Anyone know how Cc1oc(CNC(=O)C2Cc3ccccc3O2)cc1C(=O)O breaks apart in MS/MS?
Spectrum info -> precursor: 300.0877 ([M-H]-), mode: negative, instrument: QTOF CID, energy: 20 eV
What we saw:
big peaks (> 30 %): m/z 108.0457 [C6H6NO-], 110.0614 [C6H8NO-], 149.0483 [C8H7NO2-], 150.0567 [C8H8NO2-], 300.0885 [C16H14NO5-]
mid-size peaks (5–30 %): m/z 93.0348 [C6H5O-], 107.0505 [C7H7O-], 148.0409 [C8H6NO2-], 162.0563 [C9H8NO2-], 214.0868 [C13H12NO2-], 238.0880 [C15H12NO2-], 256.0985 [C15H14NO3-]
small peaks (≤ 5 %): m/z 81.0220 [C4H3NO-], 119.0509 [C8H7O-], 135.0328 [C7H5NO2-], 137.0243 [C7H5O3-], 147.0451 [C9H7O2-]
Collision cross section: 178.1
